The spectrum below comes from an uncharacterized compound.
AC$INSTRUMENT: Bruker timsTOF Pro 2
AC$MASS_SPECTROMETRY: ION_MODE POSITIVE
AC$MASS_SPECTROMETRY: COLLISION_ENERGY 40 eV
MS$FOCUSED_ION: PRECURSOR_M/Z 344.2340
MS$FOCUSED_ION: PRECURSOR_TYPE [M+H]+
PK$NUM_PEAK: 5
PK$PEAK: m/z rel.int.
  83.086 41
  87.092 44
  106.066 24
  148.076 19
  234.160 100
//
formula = C20H29N3O2
smiles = CC(CC(=O)N1CCN(C(=O)C2CCCCC2)CC1)c1cccnc1
name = 1-(4-cyclohexanecarbonylpiperazin-1-yl)-3-(pyridin-3-yl)butan-1-one
